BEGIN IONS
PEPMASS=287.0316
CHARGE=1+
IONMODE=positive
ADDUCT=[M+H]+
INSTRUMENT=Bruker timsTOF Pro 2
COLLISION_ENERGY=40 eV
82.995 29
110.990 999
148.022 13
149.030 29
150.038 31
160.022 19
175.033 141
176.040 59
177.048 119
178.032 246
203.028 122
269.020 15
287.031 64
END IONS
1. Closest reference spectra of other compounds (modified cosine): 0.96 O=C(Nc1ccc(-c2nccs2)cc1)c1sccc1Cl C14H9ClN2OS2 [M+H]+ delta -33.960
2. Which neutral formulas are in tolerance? C14H10N2OS2 (+3.0 ppm), C12H12FO3PS (+5.0 ppm), C10H10ClF3O4 (+8.2 ppm), C12HF3N6 (+9.9 ppm); 63 CHNOPSFCl formulas within 10 ppm
3. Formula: C14H10N2OS2
4. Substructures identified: amide; benzene ring; thiophene; thiazole
5. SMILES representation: O=C(Nc1ccc(-c2nccs2)cc1)c1cccs1
